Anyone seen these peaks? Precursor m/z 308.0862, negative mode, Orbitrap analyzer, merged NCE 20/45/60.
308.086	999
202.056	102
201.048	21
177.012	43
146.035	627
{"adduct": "[M-H]-", "formula": "C17H15N3OS", "precursor_ion": "C17H14N3OS-", "fragments": "202.056 C11H10N2S-", "groups": "amide, benzene ring, pyridine, thiazole", "smiles": "Cc1ccc(-c2csc(NC(=O)c3ccncc3)n2)cc1C", "name": "N-[4-(3,4-dimethylphenyl)-1,3-thiazol-2-yl]pyridine-4-carboxamide"}
